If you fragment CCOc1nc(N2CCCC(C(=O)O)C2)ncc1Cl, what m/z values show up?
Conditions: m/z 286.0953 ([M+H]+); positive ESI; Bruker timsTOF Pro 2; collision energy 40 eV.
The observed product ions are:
S above 30% of base peak: 212.0590 [C9H11ClN3O+], 184.0282 [C7H7ClN3O+]
M 5-30%: 158.0125 [C5H5ClN3O+], 172.0285 [C6H7ClN3O+], 240.0543 [C10H11ClN3O2+], 128.9858 [C4H2ClN2O+]
W below 5%: 146.9963, 137.0718
